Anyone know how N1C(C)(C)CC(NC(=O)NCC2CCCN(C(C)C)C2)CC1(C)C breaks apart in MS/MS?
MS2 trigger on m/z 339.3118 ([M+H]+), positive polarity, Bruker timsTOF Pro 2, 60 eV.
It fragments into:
(141.103, 100) <C7H13N2O+>,(183.150, 59) <C10H19N2O+>,(96.081, 51) <C6H10N+>,(98.097, 39) <C6H12N+>,(81.070, 18) <C6H9+>,(110.061, 12) <C6H8NO+>,(140.144, 11) <C9H18N+>,(86.097, 9) <C5H12N+>,(84.080, 8) <C5H10N+>,(123.117, 8) <C9H15+>,(84.044, 6) <C4H6NO+>,(79.054, 6) <C6H7+>
